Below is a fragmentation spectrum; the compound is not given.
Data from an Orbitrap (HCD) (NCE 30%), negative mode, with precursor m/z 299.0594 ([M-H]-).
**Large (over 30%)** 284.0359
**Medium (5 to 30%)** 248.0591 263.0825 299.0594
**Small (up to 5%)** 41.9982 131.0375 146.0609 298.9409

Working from [M-H]-: M = 299.0594 + 1.0073 = 300.0667 Da.
Mass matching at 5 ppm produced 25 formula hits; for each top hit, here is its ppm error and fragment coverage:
C7H15ClFN6O2P 0.0 ppm, 100%
C16H13ClN2O2 +0.4 ppm, 100%
C8H15Cl2FN6O -0.6 ppm, 100%
Fragment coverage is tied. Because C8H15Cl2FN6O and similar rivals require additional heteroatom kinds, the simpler C16H13ClN2O2 is chosen (+0.4 ppm; RDBE 11).
Which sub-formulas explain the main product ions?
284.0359 C15H9ClN2O2-, loss of a methyl radical (CH3)
263.0825 C16H11N2O2-, loss of hydrogen chloride (ClH)
248.0591 C15H8N2O2-, loss of CH4Cl
146.0609 C9H8NO-, loss of C7H4ClNO
41.9982 CNO-, loss of C15H12ClNO; cyanate
Structure: COc1ccc2[nH]c(C(=O)Nc3ccccc3Cl)cc2c1 (C16H13ClN2O2).
